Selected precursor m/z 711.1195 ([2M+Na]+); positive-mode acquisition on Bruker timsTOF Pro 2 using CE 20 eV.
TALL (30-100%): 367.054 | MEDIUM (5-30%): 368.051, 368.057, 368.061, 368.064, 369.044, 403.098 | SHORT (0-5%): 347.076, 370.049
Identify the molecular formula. C17H16N2O2S2.
